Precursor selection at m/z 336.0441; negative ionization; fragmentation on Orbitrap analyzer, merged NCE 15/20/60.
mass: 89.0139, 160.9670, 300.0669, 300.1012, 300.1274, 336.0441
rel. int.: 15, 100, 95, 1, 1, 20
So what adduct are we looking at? [M+Cl]-. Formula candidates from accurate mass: C13H17Cl2N3O (-0.6 ppm), C9H12FN7O2S (-3.4 ppm), C9H9F2N7O3 (+4.0 ppm), C11H15N3O5S (+4.8 ppm); 26 CHNOPSFCl formulas within 5 ppm. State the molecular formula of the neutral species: C13H17Cl2N3O. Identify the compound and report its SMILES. O=C(Nc1cc(Cl)nc(Cl)c1)NC1CCCCCC1. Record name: N-cycloheptyl-N'-(2,6-dichloro-4-pyridinyl)urea.
